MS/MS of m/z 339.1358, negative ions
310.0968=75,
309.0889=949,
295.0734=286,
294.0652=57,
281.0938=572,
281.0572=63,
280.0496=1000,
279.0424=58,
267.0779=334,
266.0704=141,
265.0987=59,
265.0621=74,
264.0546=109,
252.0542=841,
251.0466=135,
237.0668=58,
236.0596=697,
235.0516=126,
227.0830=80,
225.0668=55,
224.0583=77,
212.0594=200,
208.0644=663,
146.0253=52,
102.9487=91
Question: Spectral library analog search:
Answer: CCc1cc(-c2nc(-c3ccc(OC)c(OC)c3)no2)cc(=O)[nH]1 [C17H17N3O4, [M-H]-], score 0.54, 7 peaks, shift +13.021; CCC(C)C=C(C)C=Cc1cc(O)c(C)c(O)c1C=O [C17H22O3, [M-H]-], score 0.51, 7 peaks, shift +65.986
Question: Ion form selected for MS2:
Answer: [M-H]-
Question: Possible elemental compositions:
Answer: C14H23F3N2O2S (-0.5 ppm), C15H27F2O2PS (-2.0 ppm), C19H20N2O4 (+2.3 ppm), C11H24N4O6S (+4.2 ppm); 29 CHNOPSFCl formulas within 5 ppm
Question: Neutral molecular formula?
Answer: C19H20N2O4
Question: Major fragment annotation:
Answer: 309.0889 C17H13N2O4-; 295.0734 C16H11N2O4-; 281.0938 C16H13N2O3-; 267.0779 C15H11N2O3-; 266.0704 C15H10N2O3-
Question: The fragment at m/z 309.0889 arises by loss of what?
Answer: C2H6
Question: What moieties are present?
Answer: phenol; methoxy; benzene ring; pyrazole
Question: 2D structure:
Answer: CCOc1ccc(-c2[nH]ncc2-c2ccc(OC)c(OC)c2)c(O)c1
Question: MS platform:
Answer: Orbitrap ID-X
Question: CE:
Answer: NCE 60%
